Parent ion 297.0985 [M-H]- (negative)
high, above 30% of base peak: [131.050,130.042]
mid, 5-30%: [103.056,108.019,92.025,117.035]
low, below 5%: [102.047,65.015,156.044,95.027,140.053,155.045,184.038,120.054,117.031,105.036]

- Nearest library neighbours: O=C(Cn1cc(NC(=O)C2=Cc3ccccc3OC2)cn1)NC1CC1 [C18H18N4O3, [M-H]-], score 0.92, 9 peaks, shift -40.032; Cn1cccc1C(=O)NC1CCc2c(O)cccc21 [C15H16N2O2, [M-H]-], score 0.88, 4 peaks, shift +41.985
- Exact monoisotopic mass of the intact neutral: 298.1066
- Which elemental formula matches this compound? C15H14N4O3
- SMILES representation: NC(=O)Cn1cc(NC(=O)C2=Cc3ccccc3OC2)cn1
- MS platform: Bruker timsTOF Pro 2
- Which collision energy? 60 eV
- Collision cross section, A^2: 174.0
